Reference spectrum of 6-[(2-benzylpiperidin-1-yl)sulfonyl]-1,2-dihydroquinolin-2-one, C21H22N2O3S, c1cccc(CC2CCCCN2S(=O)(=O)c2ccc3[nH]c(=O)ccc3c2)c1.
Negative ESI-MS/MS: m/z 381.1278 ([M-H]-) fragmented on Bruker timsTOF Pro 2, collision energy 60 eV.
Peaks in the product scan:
114.035=0.15 "C8H4N-" / 142.030=0.09 "C9H4NO-" / 143.037=1.00 "C9H5NO-"
159.033=0.13
